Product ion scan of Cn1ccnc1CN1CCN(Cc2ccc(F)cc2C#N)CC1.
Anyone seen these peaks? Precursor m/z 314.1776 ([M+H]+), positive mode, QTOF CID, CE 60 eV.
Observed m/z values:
Peak m/z	70.0652	83.0606	95.0606	97.0764	98.0842	107.0294	134.0403	148.0556	160.0568	187.0664	201.0815	216.0933
Relative	5	19	100	13	48	11	69	5	3	5	3	3
CCS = 170.8
